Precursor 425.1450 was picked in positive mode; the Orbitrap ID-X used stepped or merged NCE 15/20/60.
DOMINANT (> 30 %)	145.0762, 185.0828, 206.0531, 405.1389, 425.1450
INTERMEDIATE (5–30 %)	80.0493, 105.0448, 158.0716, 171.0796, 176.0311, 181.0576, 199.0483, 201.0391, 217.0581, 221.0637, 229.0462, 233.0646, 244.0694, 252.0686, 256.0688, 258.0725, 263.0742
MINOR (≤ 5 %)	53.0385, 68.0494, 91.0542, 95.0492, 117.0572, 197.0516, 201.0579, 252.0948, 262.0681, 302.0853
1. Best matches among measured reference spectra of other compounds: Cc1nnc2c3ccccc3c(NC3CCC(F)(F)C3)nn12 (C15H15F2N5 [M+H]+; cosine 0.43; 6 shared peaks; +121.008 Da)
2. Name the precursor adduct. [M+H]+
3. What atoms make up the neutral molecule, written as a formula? C20H15F3N8
4. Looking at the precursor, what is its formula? C20H16F3N8+
5. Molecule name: Bozitinib
6. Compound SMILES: Cn1cc2cc(C(F)(F)c3nnc4ccc(-c5cnn(C6CC6)c5)nn34)c(F)cc2n1
